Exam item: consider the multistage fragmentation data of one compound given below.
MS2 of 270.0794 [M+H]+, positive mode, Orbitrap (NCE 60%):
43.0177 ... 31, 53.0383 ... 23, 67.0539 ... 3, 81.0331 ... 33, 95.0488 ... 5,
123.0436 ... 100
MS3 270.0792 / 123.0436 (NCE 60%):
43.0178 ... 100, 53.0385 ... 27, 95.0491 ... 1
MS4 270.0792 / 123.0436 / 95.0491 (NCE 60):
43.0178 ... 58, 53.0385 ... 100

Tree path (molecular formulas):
C12H16NO4S+, minus C5H9NO2S gives C7H7O2+, minus CO gives C6H7O+
Question: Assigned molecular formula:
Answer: C12H15NO4S
Question: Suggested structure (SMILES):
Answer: Cc1cc(C(=O)NC2(C(=O)O)CCSC2)c(C)o1
